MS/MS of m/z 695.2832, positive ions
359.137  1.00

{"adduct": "[2M+Na]+", "formula": "C20H20N2O3", "instrument": "Bruker timsTOF Pro 2", "collision_energy": "20/40/60 eV combined", "ccs": "258.4"}
